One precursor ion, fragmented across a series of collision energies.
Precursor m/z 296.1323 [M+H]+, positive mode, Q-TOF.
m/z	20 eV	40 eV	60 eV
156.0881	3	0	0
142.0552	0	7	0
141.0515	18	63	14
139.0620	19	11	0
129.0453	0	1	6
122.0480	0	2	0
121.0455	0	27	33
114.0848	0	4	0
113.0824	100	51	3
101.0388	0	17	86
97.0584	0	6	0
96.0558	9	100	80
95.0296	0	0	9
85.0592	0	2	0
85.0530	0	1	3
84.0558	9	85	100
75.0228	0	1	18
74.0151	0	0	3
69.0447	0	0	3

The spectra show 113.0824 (C4H9N4+) as the strongest signal at low energy, with 84.0558 (C3H6N3+) taking its place at high energy.
Fragments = 141.0515 C8H7F2+, 139.0620 C5H7N4O+, 113.0824 C4H9N4+, 101.0388 C8H5+, 96.0558 C4H6N3+, 84.0558 C3H6N3+, 75.0228 C6H3+
Formula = C13H15F2N5O
Smiles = C(C)(NC(=O)NCc1ncnn1C)c1ccc(F)cc1F
